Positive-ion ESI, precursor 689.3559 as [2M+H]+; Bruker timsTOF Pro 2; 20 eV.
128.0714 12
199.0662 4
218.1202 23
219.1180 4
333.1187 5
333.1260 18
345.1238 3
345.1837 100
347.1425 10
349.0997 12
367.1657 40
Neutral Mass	344.1736
Formula	C19H24N2O4
Fragments	128.0714 C6H10NO2+
Smiles	C#CCC(NC(=O)CNC(=O)c1ccc(C(C)(C)C)cc1)C(=O)OC
